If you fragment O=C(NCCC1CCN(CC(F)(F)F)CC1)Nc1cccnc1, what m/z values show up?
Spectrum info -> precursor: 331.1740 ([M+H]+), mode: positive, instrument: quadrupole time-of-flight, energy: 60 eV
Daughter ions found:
#;Peak m/z;Rel. Int. %;assignment
1;78.034;7;C5H4N+
2;93.045;4;C5H5N2+
3;94.029;4;C5H4NO+
4;95.061;18;C5H7N2+
5;110.022;3;C3H3F3N+
6;112.037;4;C3H5F3N+
7;121.040;100;C6H5N2O+
8;138.053;3;C5H7F3N+
9;166.084;2;C7H11F3N+
10;194.116;5;C9H15F3N+
CCS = 171.4
